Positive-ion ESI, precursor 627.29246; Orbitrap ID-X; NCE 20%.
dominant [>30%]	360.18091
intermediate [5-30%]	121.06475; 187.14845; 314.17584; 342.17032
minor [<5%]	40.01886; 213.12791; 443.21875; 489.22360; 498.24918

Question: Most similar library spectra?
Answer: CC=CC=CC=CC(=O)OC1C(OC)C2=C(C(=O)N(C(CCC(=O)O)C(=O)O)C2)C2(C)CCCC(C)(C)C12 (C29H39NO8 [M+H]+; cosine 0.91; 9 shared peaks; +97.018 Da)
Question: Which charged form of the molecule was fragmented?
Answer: [M+H-H2O]+
Question: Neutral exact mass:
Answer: 644.2945
Question: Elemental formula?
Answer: C33H44N2O11
Question: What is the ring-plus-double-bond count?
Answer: 13
Question: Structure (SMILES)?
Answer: CC=CC=CC=CC(=O)OC1C(NC(CCC(=O)O)C(=O)O)C2=C(C(=O)N(C(CCC(=O)O)C(=O)O)C2)C2(C)CCCC(C)(C)C12
